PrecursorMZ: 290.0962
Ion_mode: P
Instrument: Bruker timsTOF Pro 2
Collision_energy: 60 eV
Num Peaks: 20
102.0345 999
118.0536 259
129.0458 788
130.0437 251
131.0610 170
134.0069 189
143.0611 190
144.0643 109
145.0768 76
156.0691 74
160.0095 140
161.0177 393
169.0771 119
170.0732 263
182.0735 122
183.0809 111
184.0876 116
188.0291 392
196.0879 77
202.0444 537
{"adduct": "[M+H]+", "neutral_mass": "289.0885", "precursor_ion": "C14H16N3O2S+", "formula": "C14H15N3O2S", "groups": "carboxylic acid, aniline nitrogen, thioether, benzene ring, pyrrolidine", "smiles": "O=C(O)CSc1nc2ccccc2nc1N1CCCC1"}
